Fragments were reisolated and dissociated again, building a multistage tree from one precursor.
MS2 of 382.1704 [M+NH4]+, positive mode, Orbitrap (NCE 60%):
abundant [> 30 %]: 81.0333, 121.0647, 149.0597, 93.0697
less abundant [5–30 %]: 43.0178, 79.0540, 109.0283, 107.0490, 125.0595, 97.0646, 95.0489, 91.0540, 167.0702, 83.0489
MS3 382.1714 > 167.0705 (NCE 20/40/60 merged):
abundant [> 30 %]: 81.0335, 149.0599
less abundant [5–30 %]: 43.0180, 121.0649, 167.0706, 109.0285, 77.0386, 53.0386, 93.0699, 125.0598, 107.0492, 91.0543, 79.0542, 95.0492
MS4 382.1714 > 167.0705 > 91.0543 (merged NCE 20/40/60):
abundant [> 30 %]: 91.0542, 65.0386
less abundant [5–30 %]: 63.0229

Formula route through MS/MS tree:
C15H28NO10+ -(C6H17NO7)-> C9H11O3+ -(C2H4O3)-> C7H7+
{"formula": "C15H24O10", "name": "Harpagide", "smiles": "CC1(O)CC(O)C2(O)C=COC(OC3OC(CO)C(O)C(O)C3O)C12", "reported_from": "Scrophularia ningpoensis, Harpagophytum procumbens and 72 more"}
